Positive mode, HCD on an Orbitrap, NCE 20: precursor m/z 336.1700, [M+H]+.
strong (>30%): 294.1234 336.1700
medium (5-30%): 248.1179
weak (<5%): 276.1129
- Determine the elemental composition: C20H21N3O2
- Main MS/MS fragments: 294.1234 C17H16N3O2+, 248.1179 C16H14N3+
- So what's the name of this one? isopropyl [(6-methyl-4-phenyl-2-quinazolinyl)amino]acetate
- Assigned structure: c12ccc(C)cc1c(-c1ccccc1)nc(NCC(=O)OC(C)C)n2
